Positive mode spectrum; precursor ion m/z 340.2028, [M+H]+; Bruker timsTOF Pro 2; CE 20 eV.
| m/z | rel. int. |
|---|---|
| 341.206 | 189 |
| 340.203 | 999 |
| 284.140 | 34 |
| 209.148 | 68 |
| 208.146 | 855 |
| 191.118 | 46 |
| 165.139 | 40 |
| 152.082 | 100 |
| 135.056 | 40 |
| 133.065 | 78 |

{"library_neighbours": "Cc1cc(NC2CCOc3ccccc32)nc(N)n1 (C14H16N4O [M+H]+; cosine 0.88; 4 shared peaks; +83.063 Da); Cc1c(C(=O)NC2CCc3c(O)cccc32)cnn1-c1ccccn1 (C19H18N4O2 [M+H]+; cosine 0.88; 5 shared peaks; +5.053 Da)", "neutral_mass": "339.1947", "candidate_formulas": "C20H25N3O2 (+2.5 ppm), C15H26ClN7 (+5.0 ppm), C13H30N3O5P (+9.5 ppm); 29 CHNOPSFCl formulas within 10 ppm", "formula": "C20H25N3O2", "fragments": "208.146 C11H18N3O+; 191.118 C11H15N2O+; 152.082 C7H10N3O+; 135.056 C7H7N2O+; 133.065 C9H9O+", "smiles": "Cc1ccc2c(c1)C(NC(=O)c1cnn(CC(C)C)c1C1CC1)CO2"}
